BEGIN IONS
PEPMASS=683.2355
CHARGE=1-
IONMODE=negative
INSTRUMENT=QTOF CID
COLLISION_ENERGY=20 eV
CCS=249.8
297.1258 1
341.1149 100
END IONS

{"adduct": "[2M-H]-", "formula": "C18H18N2O5", "precursor_ion": "C36H35N4O10-", "fragments": "341.1149 C18H17N2O5-", "groups": "carboxylic acid, amide, benzene ring, pyridine, morpholine", "smiles": "O=C(O)CC1COCCN1C(=O)c1ccc(Oc2cccnc2)cc1"}
